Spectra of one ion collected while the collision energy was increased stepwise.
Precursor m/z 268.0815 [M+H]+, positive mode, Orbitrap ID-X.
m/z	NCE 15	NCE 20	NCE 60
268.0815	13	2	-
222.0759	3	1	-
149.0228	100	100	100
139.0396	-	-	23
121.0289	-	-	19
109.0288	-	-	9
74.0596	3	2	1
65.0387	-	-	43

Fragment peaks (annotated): 149.0228 C8H5O3+; 121.0289 C7H5O2+; 65.0387 C5H5+. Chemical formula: C12H13NO6. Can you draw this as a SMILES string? CC(O)(CNC(=O)c1ccc2c(c1)OCO2)C(=O)O.
